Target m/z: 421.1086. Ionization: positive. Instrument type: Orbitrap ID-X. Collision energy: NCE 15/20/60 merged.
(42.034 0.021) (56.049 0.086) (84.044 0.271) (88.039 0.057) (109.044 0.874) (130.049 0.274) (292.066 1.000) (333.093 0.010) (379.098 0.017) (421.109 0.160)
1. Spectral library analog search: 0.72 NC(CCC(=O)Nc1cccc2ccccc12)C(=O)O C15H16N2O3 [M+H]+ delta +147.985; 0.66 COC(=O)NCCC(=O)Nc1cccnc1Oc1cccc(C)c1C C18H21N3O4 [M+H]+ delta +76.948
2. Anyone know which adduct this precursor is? [M+H]+
3. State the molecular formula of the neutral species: C17H17FN6O4S
4. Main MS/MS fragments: 292.066 C12H11FN5OS+; 130.049 C5H8NO3+; 109.044 C7H6F+; 88.039 C3H6NO2+; 84.044 C4H6NO+; 56.049 C3H6N+
5. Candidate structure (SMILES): O=C(C)NC(CSc1nc2c(=O)[nH]c(N)nc2n1Cc1ccc(F)cc1)C(=O)O
